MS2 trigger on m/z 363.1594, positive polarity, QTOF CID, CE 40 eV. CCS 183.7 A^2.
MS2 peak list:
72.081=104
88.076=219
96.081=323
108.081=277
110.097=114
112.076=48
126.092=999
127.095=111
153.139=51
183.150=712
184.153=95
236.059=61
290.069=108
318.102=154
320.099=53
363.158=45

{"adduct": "[M+H]+", "neutral_mass": "362.1510", "formula": "C18H23ClN4O2", "name": "2-{[(4aS,8aR)-6-ethyl-octahydro-2H-pyrido[4,3-b][1,4]oxazin-4-yl]methyl}-6-chloro-3,4-dihydroquinazolin-4-one", "smiles": "CCN1CCC2OCCN(Cc3nc4ccc(Cl)cc4c(=O)[nH]3)C2C1"}
